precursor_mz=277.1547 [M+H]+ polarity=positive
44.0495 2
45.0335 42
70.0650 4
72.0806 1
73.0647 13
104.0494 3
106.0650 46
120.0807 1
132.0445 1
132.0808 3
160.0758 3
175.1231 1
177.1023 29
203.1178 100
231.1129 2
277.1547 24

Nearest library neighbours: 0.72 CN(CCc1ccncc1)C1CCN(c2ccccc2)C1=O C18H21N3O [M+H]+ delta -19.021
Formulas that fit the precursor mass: C15H20N2O3 (+0.1 ppm), C13H22F2N2S (+0.9 ppm), C8H20N8OS (-2.4 ppm), C10H21ClN6O (+3.2 ppm), C9H21N6O2P (+3.8 ppm); 7 CHNOPSFCl formulas within 5 ppm
Composition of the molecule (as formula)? C15H20N2O3
Substructure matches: amide; lactam; benzene ring
Translate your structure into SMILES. CCOC(C)C(=O)NC1CCN(c2ccccc2)C1=O
Instrument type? Orbitrap ID-X
Energy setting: merged NCE 15/20/60
